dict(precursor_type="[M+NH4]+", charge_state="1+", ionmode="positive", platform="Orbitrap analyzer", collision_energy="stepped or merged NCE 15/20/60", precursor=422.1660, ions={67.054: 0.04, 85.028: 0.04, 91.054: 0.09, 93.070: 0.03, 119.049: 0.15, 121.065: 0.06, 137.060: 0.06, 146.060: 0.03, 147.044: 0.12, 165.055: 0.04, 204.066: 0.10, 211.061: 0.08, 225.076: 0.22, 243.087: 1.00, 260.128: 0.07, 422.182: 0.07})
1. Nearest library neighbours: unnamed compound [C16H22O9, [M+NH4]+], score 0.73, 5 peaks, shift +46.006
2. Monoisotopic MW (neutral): 404.1319
3. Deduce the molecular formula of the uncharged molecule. C17H24O11
4. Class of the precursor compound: Lipids and lipid-like molecules > Prenol lipids > Terpene glycosides
5. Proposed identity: 11-Methylforsythide
6. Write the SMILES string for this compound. COC(=O)C1=COC(OC2OC(CO)C(O)C(O)C2O)C2C(C(=O)O)CCC12
7. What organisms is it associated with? Forsythia europaea
